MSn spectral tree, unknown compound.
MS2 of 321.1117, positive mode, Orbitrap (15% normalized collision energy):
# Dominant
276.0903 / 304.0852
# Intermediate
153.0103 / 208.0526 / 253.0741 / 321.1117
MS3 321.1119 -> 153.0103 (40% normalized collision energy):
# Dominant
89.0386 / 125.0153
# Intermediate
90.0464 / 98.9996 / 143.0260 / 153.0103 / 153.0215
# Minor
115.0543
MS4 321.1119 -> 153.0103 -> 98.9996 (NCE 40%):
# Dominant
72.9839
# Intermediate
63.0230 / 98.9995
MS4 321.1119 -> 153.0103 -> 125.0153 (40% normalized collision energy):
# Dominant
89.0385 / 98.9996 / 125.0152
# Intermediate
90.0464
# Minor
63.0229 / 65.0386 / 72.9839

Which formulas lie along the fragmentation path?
C15H18ClN4O2+ -(C7H12N4O)-> C8H6ClO+ -(C3H2O)-> C5H4Cl+
C15H18ClN4O2+ -(C7H12N4O)-> C8H6ClO+ -(CO)-> C7H6Cl+
adduct	[M+H]+
formula	C15H17ClN4O2
smiles	Cc1cc(C(=O)NC(C)(Cn2cccn2)C(N)=O)ccc1Cl
